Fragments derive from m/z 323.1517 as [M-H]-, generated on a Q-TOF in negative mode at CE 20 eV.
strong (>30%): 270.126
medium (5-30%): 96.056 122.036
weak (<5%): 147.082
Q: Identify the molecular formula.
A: C18H20N4O2
Q: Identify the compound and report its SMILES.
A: Cc1cc(NC(=O)C2Cc3cc(C)c(C)cc3O2)n(CCC#N)n1
Q: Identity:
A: N-[1-(2-cyanoethyl)-3-methyl-1H-pyrazol-5-yl]-5,6-dimethyl-2,3-dihydro-1-benzofuran-2-carboxamide
